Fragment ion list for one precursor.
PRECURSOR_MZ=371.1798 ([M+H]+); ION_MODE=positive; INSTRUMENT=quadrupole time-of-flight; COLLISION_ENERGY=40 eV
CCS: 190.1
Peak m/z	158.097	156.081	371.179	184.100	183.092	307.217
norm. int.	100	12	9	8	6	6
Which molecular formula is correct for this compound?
C21H26N2O2S
Substructures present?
sulfonamide; benzene ring; pyridine
Putative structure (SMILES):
Cc1ccc2ncc(CN3C4CC5CCC4(CS3(=O)=O)C5(C)C)cc2c1
